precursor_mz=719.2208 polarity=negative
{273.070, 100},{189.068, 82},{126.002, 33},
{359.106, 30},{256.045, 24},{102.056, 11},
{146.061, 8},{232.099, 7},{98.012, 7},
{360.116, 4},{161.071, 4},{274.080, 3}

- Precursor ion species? [2M-H]-
- Elemental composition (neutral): C18H20N2O4S
- Label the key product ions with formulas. 273.070 C14H13N2O2S-, 189.068 C10H9N2O2-, 126.002 C5H4NOS-
- Propose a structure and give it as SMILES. CC(CC(=O)O)NC(=O)C(Cc1ccccc1)NC(=O)c1cccs1
- MS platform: Bruker timsTOF Pro 2
- CE: 60 eV
- CCS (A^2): 259.1
